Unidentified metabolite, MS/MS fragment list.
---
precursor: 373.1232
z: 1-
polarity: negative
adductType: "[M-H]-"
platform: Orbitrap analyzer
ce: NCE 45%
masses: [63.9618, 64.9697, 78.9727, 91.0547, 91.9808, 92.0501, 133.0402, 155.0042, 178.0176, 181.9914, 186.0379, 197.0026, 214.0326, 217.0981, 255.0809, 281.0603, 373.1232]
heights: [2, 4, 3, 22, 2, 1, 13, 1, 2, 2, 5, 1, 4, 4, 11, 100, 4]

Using [M-H]-, the arithmetic 373.1232 + 1.0073 gives 374.1305 Da for M.
With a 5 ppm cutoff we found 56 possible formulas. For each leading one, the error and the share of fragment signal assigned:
C12H22N8O2S2 -0.6 ppm, 97%
C19H22N2O4S +1.2 ppm, 100%
C16H23FN2O5S -1.9 ppm, 98%
Candidate C19H22N2O4S preferred (+1.2 ppm, RDBE 10); candidates such as C16H23FN2O5S achieve the same coverage only with more heteroatom kinds.
The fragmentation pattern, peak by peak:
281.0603 C12H13N2O4S-, loss of toluene (C7H8)
255.0809 C11H15N2O3S-, loss of C8H6O
186.0379 C11H8NS-, loss of C8H13NO4
91.0547 C7H7-, loss of C12H14N2O4S
78.9727 HNO2S-, loss of C19H20NO2
64.9697 HO2S-, loss of C19H20N2O2
Rough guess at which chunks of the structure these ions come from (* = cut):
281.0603 *C(=O)Nc1ccc(S(=O)(=O)NCC2CCCO2)cc1
255.0809 *Nc1ccc(S(=O)(=O)NCC2CCCO2)cc1
91.0547 *Cc1ccccc1
78.9727 *NS(*)(=O)=O
All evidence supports C19H22N2O4S with the connectivity O=C(Cc1ccccc1)Nc1ccc(S(=O)(=O)NCC2CCCO2)cc1.
